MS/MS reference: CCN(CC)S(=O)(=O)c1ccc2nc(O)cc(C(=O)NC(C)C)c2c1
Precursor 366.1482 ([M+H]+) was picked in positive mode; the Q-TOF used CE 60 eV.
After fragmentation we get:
peak_list:
- [77.0386, 3, "C6H5+"]
- [104.0499, 49]
- [105.0446, 3]
- [114.0341, 11, "C8H4N+"]
- [117.0576, 3, "C8H7N+"]
- [127.0421, 5]
- [128.0491, 5]
- [131.0607, 100]
- [132.0455, 52]
- [141.0447, 20, "C9H5N2+"]
- [142.0293, 5, "C9H4NO+"]
- [145.0530, 4, "C9H7NO+"]
- [147.0559, 3]
- [158.0480, 3]
- [159.0558, 85, "C9H7N2O+"]
- [160.0403, 9]
- [169.0400, 8, "C10H5N2O+"]
- [170.0483, 4]
- [187.0517, 41, "C10H7N2O2+"]
- [230.1065, 9, "C13H14N2O2+"]
Collision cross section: 188.3
